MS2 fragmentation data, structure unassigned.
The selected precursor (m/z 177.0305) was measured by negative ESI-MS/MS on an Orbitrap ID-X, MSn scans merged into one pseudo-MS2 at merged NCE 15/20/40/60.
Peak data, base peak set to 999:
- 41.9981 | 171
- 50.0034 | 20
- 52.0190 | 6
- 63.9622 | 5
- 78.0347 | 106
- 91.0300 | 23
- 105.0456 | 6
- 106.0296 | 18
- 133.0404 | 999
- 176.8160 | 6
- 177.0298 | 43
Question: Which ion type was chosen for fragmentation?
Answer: [M-H]-
Question: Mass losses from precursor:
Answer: CO2 (carbon dioxide) to 133.0404
Question: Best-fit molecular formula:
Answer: C8H6N2O3
Question: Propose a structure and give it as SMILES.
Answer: O=C(O)c1ccc2nc(O)cn2c1
